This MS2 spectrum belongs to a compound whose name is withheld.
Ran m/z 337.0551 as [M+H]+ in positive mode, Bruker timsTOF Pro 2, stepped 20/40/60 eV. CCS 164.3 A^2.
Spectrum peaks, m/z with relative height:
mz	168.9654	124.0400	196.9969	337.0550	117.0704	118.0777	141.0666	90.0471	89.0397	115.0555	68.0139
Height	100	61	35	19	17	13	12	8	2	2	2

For [M+H]+ the neutral molecule weighs 337.0551 - 1.0073 = 336.0478.
Elemental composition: C15H17BrN2O2, +1.4 ppm, RDBE 8.
Fragment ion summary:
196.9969 C9H10Br+, loss of C6H8N2O2
168.9654 C7H6Br+, loss of C8H12N2O2
124.0400 C6H6NO2+, loss of C9H12BrN
118.0777 C9H10+, loss of C6H8BrN2O2
117.0704 C9H9+, loss of C6H9BrN2O2
Annotation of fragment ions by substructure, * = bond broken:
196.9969 *CC(C)c1ccc(Br)cc1
168.9654 *C(*)c1ccc(Br)cc1
124.0400 *C(=O)c1ncoc1CC
118.0777 *CC(C)c1ccc(*)cc1
Formula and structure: C15H17BrN2O2; CCc1ocnc1C(=O)NCC(C)c1ccc(Br)cc1
Why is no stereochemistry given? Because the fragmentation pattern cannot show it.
